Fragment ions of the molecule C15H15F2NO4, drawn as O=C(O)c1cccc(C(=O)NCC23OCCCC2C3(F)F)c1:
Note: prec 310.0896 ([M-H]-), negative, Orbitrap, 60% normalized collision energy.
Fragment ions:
{41.9981, 1000} [CNO-]
{120.0449, 355} [C7H6NO-]
{160.0431, 197}
{169.0653, 109}
